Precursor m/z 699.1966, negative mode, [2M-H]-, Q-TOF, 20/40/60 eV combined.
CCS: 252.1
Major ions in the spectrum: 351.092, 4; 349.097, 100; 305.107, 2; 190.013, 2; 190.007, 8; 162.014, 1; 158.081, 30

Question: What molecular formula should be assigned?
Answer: C17H19ClN2O4
Question: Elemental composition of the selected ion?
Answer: C34H37Cl2N4O8-
Question: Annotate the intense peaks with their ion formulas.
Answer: 349.097 C17H18ClN2O4-, 190.007 C10H5ClNO-, 158.081 C7H12NO3-
Question: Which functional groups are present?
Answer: carboxylic acid; amide; benzene ring; indole; aryl chloride
Question: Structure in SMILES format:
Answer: c12cc(Cl)ccc1[nH]cc2CC(=O)NC(C(=O)O)C1CCCOC1
